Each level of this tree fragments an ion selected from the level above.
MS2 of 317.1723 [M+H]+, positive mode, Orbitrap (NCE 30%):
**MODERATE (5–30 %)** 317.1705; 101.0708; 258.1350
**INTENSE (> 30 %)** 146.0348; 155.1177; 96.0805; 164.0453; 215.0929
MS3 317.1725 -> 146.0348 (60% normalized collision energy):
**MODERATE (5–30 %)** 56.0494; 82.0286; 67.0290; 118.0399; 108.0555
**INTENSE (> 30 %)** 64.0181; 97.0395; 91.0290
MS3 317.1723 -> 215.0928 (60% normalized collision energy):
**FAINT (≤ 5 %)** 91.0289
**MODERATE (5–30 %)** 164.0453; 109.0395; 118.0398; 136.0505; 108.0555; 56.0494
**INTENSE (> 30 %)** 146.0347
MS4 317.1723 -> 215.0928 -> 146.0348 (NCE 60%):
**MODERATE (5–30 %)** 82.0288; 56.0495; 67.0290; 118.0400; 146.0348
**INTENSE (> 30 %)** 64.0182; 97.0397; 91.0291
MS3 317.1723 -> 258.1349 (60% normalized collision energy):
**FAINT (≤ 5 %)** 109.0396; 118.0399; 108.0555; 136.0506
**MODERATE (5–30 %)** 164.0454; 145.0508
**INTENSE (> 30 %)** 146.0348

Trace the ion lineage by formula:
C15H21N6O2+ -(C8H17N3O)-> C7H4N3O+
C15H21N6O2+ -(C4H10N2O)-> C11H11N4O+ -(C4H7N)-> C7H4N3O+
C15H21N6O2+ -(C2H5NO)-> C13H16N5O+
formula: C15H20N6O2
smiles: CNC(=O)CN1CCC(NC(=O)c2cnn3cccnc23)CC1
